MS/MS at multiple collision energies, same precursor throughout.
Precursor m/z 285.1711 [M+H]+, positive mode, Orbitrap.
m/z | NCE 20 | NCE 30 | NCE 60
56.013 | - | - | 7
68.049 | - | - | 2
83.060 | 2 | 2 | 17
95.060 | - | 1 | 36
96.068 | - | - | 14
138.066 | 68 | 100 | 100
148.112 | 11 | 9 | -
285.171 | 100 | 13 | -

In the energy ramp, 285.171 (C16H21N4O+) starts as the base peak and 138.066 (C6H8N3O+) ends as it.
{"fragments": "148.112 C10H14N+; 138.066 C6H8N3O+; 96.068 C5H8N2+; 95.060 C5H7N2+; 83.060 C4H7N2+", "formula": "C16H20N4O", "smiles": "Cn1cncc1CNC(=O)N1CCC(c2ccccc2)C1"}
